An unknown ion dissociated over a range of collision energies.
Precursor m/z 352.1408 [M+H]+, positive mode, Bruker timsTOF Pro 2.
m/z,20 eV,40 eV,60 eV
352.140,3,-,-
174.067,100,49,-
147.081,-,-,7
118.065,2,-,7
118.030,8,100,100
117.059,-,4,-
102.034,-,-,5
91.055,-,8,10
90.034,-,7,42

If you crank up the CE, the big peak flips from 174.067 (C9H8N3O+) to 118.030 (C7H4NO+).
- For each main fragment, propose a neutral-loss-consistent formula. 174.067 C9H8N3O+; 118.030 C7H4NO+; 90.034 C6H4N+
- Elemental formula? C18H17N5O3
- Enter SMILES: CCn1nnc2cc(C(=O)N3CC(C(N)=O)Oc4ccccc43)ccc21
